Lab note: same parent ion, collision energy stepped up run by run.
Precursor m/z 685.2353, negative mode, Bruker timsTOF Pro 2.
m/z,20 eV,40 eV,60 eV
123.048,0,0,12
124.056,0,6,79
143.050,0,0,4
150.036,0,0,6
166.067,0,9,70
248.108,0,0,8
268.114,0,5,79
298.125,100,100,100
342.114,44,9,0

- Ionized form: [2M-H]-
- List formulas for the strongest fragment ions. 342.114 C19H17FNO4-; 298.125 C18H17FNO2-; 166.067 C9H9FNO-; 124.056 C7H7FN-
- Composition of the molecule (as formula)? C19H18FNO4
- Structure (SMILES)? O=C(CC1OCCc2ccccc21)Nc1ccc(CC(=O)O)c(F)c1
